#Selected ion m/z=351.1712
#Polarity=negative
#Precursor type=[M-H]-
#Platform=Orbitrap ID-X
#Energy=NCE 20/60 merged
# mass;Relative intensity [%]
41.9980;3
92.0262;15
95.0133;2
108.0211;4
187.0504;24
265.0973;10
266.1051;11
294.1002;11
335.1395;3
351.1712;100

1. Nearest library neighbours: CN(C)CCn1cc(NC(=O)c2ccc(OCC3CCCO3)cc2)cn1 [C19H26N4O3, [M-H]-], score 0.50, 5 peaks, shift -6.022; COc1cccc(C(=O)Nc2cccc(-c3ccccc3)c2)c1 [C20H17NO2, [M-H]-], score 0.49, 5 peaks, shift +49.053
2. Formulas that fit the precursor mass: C19H26F2N2S (0.0 ppm), C21H24N2O3 (-0.6 ppm), C9H24F4N8S (+1.1 ppm), C14H30ClN4O2P (-2.9 ppm); 21 CHNOPSFCl formulas within 5 ppm
3. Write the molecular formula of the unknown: C21H24N2O3
4. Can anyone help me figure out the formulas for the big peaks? 266.1051 C16H14N2O2-; 187.0504 C10H7N2O2-; 92.0262 C6H4O-
5. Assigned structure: COc1cccc(C(=O)Nc2ccc3c(c2)CCC(=O)N3CC(C)C)c1
